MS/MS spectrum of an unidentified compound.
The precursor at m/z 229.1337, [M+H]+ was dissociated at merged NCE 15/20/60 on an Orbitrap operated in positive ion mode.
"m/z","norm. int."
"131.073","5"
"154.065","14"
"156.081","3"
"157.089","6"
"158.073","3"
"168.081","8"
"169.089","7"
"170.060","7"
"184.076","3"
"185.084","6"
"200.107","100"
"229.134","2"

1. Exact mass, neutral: 228.1263
2. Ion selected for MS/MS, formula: C14H17N2O+
3. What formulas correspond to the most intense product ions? 200.107 C13H14NO+; 185.084 C12H11NO+; 170.060 C11H8NO+; 169.089 C12H11N+; 168.081 C12H10N+; 157.089 C11H11N+; 154.065 C11H8N+; 131.073 C9H9N+
4. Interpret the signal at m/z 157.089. C11H11N+
5. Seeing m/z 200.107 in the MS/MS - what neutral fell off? CH3N
6. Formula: C14H16N2O
7. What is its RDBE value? 8
8. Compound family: Indoles and derivatives / Indoles
9. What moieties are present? methoxy; secondary amine; benzene ring; indole
10. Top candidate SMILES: C1=C(c2c[nH]c3ccc(OC)cc23)CCNC1
